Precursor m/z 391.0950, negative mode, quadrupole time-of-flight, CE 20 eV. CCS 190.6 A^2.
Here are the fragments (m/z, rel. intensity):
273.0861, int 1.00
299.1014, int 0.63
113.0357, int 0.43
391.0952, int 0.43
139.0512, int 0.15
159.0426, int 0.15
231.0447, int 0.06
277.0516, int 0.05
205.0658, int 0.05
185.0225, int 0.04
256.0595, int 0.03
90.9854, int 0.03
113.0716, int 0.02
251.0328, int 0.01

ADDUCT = [M-H]-
NEUTRAL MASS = 392.1018
FORMULA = C16H19F3N2O4S
FRAGMENTS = 299.1014 C14H14F3N2O2-; 273.0861 C12H12F3N2O2-; 256.0595 C12H9F3NO2-; 231.0447 C8H11N2O4S-; 185.0225 C9H4F3O-; 159.0426 C8H6F3-; 139.0512 C6H7N2O2-; 113.0357 C4H5N2O2-
SMILES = C(=O)(C(C)NC(=O)Cc1ccc(C(F)(F)F)cc1)N1CCS(=O)(=O)CC1
NAME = N-[1-(1,1-dioxo-1lambda6-thiomorpholin-4-yl)-1-oxopropan-2-yl]-2-[4-(trifluoromethyl)phenyl]acetamide
